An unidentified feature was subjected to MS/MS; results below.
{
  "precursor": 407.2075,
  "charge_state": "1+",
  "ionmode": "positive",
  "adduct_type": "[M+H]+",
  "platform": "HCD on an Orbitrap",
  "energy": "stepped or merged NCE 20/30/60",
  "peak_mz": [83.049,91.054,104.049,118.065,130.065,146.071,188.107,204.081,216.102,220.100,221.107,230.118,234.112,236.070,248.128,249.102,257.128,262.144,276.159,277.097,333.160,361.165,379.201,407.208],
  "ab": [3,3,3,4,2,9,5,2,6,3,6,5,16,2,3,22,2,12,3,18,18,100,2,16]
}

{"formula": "C23H26N4O3", "smiles": "CCOC(=O)C1=C(C)NC2=C(C(=O)CC(C)(C)C2)C1c1cn(-c2ccccc2)nn1"}
